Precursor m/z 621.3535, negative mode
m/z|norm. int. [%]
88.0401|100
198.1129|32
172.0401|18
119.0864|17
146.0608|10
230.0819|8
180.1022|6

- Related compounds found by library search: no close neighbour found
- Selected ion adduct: [M-H]-
- Candidate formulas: C31H51ClN6O5 (-0.3 ppm), C36H50N2O7 (-1.6 ppm), C29H47F5N6O3 (-3.5 ppm), C32H57F2O5PS (-4.0 ppm), C34H55O8P (-4.3 ppm); 177 CHNOPSFCl formulas within 5 ppm
- Provide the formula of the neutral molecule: C36H50N2O7
- Fragmentation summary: 198.1129 C10H16NO3-; 180.1022 C10H14NO2-; 146.0608 C9H8NO-; 88.0401 C3H6NO2-
- What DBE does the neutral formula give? 13
- Based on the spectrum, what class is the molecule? Phenylpropanoids and polyketides / Macrolactams
- NP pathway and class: Polyketides; Macrolides
- Putative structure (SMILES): COC1C=CC=CC=CCC(OC(=O)C(C)NC(=O)C2CCCCC2)C(C)C(O)C(C)=CCCc2cc(O)cc(c2)NC(=O)C1
- What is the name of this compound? Trienomycin A
- Give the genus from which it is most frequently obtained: Streptomyces
- MS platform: Orbitrap ID-X
- CE: 60% (normalized)
